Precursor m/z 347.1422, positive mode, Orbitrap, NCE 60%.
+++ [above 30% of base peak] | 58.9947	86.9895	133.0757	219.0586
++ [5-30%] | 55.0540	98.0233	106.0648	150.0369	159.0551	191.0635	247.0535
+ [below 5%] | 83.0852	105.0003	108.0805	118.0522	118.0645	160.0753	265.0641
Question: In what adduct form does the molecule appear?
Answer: [M+H]+
Question: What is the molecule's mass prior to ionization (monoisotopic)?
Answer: 346.1351
Question: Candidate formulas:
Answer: C16H24F2N2S2 (+0.1 ppm), C18H22N2O3S (-0.5 ppm), C16H16F2N6O (-1.3 ppm), C12H25Cl2FN4O2 (+3.1 ppm), C19H23O4P (+4.4 ppm); 38 CHNOPSFCl formulas within 5 ppm
Question: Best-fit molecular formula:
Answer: C18H22N2O3S
Question: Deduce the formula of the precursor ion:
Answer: C18H23N2O3S+
Question: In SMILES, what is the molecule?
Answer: Cc1ccc(N=C2SC(CC(=O)O)C(=O)N2C2CCCCC2)cc1
Question: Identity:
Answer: 2-[3-cyclohexyl-2-(4-methylphenyl)imino-4-oxo-1,3-thiazolidin-5-yl]acetic acid
